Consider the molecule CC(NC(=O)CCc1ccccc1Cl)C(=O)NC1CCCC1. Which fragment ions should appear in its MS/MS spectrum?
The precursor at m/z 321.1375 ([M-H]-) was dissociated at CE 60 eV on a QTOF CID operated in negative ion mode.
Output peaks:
70.029[5]  82.065[27]  84.082[64]  87.056[25]  138.093[43]  155.120[100]
